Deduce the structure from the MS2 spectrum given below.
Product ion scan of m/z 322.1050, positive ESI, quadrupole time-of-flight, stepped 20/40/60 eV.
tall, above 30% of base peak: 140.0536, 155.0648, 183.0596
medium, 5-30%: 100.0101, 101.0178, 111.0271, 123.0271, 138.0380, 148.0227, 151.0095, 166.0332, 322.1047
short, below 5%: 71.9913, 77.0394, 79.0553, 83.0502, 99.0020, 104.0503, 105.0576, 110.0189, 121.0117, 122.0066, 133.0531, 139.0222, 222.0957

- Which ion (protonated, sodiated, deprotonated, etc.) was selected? [M+H]+
- Monoisotopic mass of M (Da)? 321.0970
- State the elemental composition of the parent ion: C15H20N3OS2+
- Interpret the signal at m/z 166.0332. C8H8NOS+
- Proposed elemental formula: C15H19N3OS2
- Molecular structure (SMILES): CC(C)C(Sc1ncc[nH]1)C(=O)N1CCc2sccc2C1
